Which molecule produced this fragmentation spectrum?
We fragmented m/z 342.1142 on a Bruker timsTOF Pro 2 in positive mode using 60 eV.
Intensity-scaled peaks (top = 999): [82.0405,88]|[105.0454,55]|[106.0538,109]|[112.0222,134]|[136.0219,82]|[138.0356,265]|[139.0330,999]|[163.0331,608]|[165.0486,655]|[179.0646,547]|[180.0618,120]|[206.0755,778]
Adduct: [M+H]+
Formula: C15H15N7OS
Smiles: Cc1csc2nc(C)nc(NC(C)c3nnc4c(=O)[nH]ccn34)c12
